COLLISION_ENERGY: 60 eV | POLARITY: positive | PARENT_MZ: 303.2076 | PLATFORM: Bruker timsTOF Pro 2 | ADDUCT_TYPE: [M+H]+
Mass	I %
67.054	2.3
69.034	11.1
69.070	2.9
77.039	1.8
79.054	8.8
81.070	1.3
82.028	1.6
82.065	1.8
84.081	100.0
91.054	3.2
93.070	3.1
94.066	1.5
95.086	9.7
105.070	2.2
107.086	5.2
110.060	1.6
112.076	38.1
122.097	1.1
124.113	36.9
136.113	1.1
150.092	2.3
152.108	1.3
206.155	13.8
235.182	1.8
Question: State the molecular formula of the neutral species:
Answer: C18H26N2O2
Question: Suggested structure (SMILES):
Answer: O=C(C1CC1)N1CCCC(C(=O)N2CC3CC=CCC3C2)C1
